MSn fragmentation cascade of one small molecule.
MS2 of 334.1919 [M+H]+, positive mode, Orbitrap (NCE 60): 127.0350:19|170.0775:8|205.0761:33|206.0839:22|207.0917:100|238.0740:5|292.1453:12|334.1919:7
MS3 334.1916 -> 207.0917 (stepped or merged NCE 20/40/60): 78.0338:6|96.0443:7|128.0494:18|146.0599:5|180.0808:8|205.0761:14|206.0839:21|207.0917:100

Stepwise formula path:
C21H24N3O+ -(C7H13NO)-> C14H11N2+
So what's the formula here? C21H23N3O
What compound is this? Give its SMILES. CCCN(CCC)C(=O)c1cc(-c2ccccn2)nc2ccccc12
